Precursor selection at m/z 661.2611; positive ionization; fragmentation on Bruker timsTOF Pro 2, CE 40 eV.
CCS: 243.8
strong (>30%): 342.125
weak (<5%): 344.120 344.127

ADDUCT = [2M+Na]+
FORMULA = C16H21N3O2S
